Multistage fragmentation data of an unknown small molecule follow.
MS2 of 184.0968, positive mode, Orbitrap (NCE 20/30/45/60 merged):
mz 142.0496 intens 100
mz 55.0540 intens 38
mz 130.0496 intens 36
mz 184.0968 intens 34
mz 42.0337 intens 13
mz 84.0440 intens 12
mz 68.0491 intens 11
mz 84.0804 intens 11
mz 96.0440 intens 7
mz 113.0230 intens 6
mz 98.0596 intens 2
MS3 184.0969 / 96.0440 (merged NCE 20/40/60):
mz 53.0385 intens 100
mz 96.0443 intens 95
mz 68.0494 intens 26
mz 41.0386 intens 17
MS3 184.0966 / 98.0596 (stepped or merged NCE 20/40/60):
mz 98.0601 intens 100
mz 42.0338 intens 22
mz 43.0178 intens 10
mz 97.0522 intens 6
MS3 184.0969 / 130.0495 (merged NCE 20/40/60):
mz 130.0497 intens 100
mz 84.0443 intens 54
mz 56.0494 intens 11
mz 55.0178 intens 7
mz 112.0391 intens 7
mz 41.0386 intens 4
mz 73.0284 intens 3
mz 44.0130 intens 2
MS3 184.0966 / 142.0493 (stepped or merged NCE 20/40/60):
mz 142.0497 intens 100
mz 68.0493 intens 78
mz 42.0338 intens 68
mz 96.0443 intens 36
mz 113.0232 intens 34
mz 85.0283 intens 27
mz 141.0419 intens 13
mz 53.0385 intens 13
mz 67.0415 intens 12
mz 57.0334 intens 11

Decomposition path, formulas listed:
C9H14NO3+, minus C4H8O2 gives C5H6NO+
C9H14NO3+, minus C4H6O2 gives C5H8NO+
C9H14NO3+, minus C4H6 gives C5H8NO3+
C9H14NO3+, minus C3H6 gives C6H8NO3+
1. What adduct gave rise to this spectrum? [M+H]+
2. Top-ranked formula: C9H13NO3
3. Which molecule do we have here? 1-(cyclopropylmethyl)-5-oxopyrrolidine-3-carboxylic acid
4. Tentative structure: O=C1CC(C(=O)O)CN1CC1CC1
